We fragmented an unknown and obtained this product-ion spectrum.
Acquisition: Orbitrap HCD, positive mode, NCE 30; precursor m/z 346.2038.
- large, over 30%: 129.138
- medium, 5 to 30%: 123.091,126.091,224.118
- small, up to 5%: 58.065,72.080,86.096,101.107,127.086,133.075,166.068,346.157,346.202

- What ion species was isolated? [M+H]+
- Precursor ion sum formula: C18H25FN5O+
- The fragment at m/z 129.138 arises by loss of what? C11H8FN3O
- What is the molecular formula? C18H24FN5O
- How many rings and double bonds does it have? 9
- Key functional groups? tertiary amine; urea; benzene ring; pyrazole; aryl fluoride
- Translate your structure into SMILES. c1cccc(F)c1-n1ncc(NC(=O)N2CCCN(CC)CC2)c1C
